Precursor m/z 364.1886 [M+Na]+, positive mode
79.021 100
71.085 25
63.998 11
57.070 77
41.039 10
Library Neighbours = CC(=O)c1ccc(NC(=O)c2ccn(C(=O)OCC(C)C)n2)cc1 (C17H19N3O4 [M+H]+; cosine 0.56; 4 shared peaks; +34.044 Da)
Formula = C21H27NO3
Fragments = 71.085 C5H11+; 57.070 C4H9+; 41.039 C3H5+
Np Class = Alkaloids > Lysine alkaloids > Piperidine alkaloids
Smiles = O=C(C=CCCCCC=Cc1ccc2c(c1)OCO2)N1CCCCC1
Name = Pipernonaline
Main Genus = Piper
Instrument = Orbitrap ID-X
Collision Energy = 60% (normalized)
